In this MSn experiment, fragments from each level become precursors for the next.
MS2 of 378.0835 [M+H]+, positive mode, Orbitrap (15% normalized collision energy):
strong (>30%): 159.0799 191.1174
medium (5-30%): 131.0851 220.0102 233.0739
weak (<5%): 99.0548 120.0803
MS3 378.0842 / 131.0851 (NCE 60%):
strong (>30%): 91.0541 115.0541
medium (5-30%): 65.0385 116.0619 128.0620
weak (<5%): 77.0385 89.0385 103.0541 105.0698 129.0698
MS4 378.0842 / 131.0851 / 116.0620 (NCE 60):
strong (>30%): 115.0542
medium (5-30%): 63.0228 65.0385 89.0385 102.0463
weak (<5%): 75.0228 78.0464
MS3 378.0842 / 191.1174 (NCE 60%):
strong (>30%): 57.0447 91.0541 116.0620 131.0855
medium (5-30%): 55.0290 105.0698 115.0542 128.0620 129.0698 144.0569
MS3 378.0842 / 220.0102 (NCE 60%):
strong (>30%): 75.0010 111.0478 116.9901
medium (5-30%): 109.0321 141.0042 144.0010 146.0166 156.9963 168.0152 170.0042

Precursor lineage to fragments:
C18H18ClFN3OS+, minus C8H7ClFN3OS gives C10H11+, minus CH3 gives C9H8+
C18H18ClFN3OS+, minus C7H3ClFNS gives C11H15N2O+
C18H18ClFN3OS+, minus C11H10O gives C7H8ClFN3S+
Q: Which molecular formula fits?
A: C18H17ClFN3OS
Q: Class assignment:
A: Halobenzenes
Q: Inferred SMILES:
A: Cc1ccc(C2CC2C(=O)NNC(=S)Nc2ccc(F)c(Cl)c2)cc1
